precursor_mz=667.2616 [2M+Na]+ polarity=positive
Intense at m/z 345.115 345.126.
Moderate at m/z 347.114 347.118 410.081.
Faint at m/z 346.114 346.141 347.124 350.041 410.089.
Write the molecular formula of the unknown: C16H22N2O3S. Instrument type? Bruker timsTOF Pro 2. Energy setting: 20 eV. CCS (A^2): 243.4.
